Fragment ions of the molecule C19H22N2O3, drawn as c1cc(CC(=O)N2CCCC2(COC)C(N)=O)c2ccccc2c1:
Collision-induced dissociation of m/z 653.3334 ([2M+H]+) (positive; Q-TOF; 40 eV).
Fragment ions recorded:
114.0925	23	C6H12NO+
141.0698	16	C11H9+
159.1168	6
282.1482	93	C18H20NO2+
310.1440	100	C19H20NO3+
327.1700	40	C19H23N2O3+
Ion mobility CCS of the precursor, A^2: 244.0
